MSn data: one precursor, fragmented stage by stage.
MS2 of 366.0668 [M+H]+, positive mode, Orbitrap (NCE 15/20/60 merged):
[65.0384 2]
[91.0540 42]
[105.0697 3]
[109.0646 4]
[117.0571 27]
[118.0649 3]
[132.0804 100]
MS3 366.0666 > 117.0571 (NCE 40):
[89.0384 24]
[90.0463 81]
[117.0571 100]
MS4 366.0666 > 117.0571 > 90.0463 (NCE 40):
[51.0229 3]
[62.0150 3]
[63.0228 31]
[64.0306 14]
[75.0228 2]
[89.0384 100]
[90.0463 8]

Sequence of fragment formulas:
C16H17ClN3O3S+ -(C8H10ClN2O3S)-> C8H7N+ -(CHN)-> C7H6+
{"formula": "C16H16ClN3O3S", "class": "Benzene and substituted derivatives / Benzenesulfonamides", "smiles": "CC1Cc2ccccc2N1NC(=O)c1ccc(Cl)c(S(N)(=O)=O)c1", "name": "Indapamide"}
